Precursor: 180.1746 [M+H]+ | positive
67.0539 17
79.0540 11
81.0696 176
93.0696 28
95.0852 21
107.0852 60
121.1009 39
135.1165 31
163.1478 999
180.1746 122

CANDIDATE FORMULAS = C12H21N (-0.4 ppm)
FORMULA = C12H21N
PRECURSOR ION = C12H22N+
FRAGMENTS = 163.1478 C12H19+, 135.1165 C10H15+, 121.1009 C9H13+, 107.0852 C8H11+, 81.0696 C6H9+
CLASS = Amines
SMILES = CC(N)C12CC3CC(CC(C3)C1)C2
NAME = rimantadine
INSTRUMENT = Orbitrap ID-X
COLLISION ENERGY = NCE 30
